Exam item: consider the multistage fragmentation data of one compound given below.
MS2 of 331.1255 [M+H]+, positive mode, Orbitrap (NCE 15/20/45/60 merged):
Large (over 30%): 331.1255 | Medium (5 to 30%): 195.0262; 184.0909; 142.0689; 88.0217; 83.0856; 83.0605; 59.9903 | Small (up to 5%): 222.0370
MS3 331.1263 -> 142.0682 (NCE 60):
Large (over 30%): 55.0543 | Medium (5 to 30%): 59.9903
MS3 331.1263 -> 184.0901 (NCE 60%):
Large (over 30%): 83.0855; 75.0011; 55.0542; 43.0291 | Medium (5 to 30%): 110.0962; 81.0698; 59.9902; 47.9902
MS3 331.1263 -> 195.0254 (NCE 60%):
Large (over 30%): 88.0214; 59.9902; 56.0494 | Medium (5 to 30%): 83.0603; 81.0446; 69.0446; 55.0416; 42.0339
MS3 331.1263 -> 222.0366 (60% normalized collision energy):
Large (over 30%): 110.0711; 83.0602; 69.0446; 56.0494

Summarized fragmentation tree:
C13H23N4O2S2+ -(C5H9NO2S)-> C8H14N3S+
Molecular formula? C13H22N4O2S2
Annotation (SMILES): CS(=O)(=O)N1CCN(c2nc(C3CCCCC3)ns2)CC1
